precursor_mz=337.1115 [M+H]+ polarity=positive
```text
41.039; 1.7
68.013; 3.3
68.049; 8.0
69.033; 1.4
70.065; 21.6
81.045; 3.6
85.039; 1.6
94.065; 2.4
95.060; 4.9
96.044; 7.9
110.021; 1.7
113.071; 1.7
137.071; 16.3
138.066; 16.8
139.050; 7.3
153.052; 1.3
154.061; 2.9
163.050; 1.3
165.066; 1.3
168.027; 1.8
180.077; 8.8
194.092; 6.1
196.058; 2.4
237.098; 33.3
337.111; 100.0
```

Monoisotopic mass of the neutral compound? 336.1045. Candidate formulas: C12H15F3N4O4 (-0.9 ppm), C13H19F2N2O4P (-2.5 ppm), C8H22FN4O5PS (+2.9 ppm), C15H23ClFO3P (-4.5 ppm); 38 CHNOPSFCl formulas within 5 ppm. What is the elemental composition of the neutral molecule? C12H15F3N4O4. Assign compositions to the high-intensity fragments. 237.098 C10H13N4O3+; 180.077 C8H10N3O2+; 138.066 C6H8N3O+; 70.065 C4H8N+; 68.049 C4H6N+. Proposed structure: Cn1c(=O)cc(N2CCC(NC(=O)OCC(F)(F)F)C2)[nH]c1=O. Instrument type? Orbitrap ID-X. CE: merged NCE 15/20/30/60.
